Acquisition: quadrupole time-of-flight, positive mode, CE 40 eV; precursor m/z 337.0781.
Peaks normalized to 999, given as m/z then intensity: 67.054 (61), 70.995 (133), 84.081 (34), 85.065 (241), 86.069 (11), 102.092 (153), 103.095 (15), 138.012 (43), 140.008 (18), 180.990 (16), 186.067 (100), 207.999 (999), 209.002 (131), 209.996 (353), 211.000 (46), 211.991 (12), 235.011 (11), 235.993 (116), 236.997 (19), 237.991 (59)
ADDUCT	[M+H]+
FORMULA	C16H17ClN2O2S
GROUPS	amide, benzene ring, thiazole, aryl chloride
SMILES	O=C(Cc1csc(-c2ccc(Cl)cc2)n1)NCC1CCCO1
